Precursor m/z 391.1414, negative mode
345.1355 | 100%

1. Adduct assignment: [M+HCOO]-
2. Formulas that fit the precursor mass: C20H18N4O2 (+0.6 ppm), C13H18N10S (-1.3 ppm), C10H24F2N6OS2 (+3.1 ppm), C9H21ClF2N8O2 (-3.5 ppm), C18H23N2O3P (-4.1 ppm); 37 CHNOPSFCl formulas within 5 ppm
3. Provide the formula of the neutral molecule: C20H18N4O2
4. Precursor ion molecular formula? C21H19N4O4-
5. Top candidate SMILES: CNC(=O)c1cc2cc(NC(=O)Cc3c[nH]c4ccccc34)ccc2[nH]1
6. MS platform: Orbitrap ID-X
7. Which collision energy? 15% (normalized)
